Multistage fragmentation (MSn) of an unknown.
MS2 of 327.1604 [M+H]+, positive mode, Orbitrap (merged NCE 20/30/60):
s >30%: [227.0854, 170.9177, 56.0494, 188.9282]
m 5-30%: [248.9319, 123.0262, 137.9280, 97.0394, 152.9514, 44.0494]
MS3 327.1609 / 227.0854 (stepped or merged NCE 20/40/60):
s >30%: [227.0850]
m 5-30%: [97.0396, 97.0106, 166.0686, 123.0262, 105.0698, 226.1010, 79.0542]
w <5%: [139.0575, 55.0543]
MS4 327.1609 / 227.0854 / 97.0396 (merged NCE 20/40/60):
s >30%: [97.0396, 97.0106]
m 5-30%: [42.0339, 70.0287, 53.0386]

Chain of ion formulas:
C13H23N6O2S+, minus C3H8N4 gives C10H15N2O2S+, minus C6H10OS gives C4H5N2O+
From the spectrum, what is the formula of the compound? C13H22N6O2S. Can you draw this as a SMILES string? [N-]=[N+]=NCCCNC(=O)CCCCC1SCC2NC(=O)NC21. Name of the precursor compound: N-(3-Azidopropyl)biotinamide.
